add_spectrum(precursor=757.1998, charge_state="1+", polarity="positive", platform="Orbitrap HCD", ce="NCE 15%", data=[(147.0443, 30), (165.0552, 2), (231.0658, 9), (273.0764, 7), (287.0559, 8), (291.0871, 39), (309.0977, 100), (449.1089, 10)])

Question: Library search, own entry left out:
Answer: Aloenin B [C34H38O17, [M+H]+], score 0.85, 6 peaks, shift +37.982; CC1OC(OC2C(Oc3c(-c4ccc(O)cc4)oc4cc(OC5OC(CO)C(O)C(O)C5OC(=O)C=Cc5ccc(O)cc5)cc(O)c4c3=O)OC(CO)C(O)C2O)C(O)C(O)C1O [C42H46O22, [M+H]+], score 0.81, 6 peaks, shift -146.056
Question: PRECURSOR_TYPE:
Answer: [M+H]+
Question: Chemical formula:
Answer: C36H36O18
Question: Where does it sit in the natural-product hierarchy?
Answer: Shikimates and Phenylpropanoids / Flavonoids
Question: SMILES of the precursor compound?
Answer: Oc1ccc(-c2oc3cc(OC4OC(CO)C(O)C(O)C4O)cc(O)c3c(=O)c2OC2OC(CO)C(O)C(O)C2OC(=O)C=Cc2ccc(O)cc2)cc1
Question: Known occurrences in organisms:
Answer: Ononis vaginalis, Allium victorialis
